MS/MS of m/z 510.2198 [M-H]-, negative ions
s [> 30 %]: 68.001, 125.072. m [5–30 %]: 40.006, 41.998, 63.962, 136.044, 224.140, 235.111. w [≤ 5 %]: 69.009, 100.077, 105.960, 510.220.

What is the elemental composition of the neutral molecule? C23H37N5O4S2. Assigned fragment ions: 224.140 C11H18N3O2-, 125.072 C6H9N2O-, 68.001 C2N2O-, 63.962 O2S-, 40.006 CN2-. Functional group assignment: amide, secondary amine, sulfonamide, thioether, benzene ring. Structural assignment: CCNCCS(=O)(=O)NCC1(c2ccccc2)SC(NC(=O)C(C)(C)C)=NN1C(=O)C(C)(C)C. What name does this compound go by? Litronesib. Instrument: Orbitrap ID-X, MSn scans merged into one pseudo-MS2. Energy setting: NCE 20/30/40/60 merged.
